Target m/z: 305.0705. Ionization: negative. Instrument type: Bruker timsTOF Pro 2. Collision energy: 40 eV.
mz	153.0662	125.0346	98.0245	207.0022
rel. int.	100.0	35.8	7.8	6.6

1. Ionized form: [M-H]-
2. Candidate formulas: C16H10F4N2 (-0.8 ppm), C11H16FN2O5P (-1.0 ppm), C15H15ClN2O3 (+2.1 ppm); 68 CHNOPSFCl formulas within 10 ppm
3. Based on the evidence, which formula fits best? C15H15ClN2O3
4. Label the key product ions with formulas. 153.0662 C7H9N2O2-, 125.0346 C5H5N2O2-, 98.0245 C4H4NO2-
5. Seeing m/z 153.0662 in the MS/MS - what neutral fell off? C8H5ClO
6. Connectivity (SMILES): O=C(Cc1ccccc1Cl)N(C1CC1)C1CC(=O)NC1=O
